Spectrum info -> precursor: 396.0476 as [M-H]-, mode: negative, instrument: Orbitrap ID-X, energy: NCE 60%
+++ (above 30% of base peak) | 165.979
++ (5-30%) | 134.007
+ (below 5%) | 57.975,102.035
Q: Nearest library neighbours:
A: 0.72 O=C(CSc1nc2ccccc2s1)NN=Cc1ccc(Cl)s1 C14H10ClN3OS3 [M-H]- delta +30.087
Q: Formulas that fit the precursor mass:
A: C24H9F2NO3 (-0.4 ppm), C14H7F4N7O3 (+0.6 ppm), C19H15N3O3S2 (-1.5 ppm), C15H12FN3O9 (-2.2 ppm), C22H9ClFN5 (+4.6 ppm); 98 CHNOPSFCl formulas within 5 ppm
Q: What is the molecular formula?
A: C19H15N3O3S2
Q: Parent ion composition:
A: C19H14N3O3S2-
Q: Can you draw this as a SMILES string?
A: COc1cc(C=C(C#N)C(N)=O)cc(CSc2nc3ccccc3s2)c1O
Q: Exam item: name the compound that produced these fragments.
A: Tyrphostin AG 825
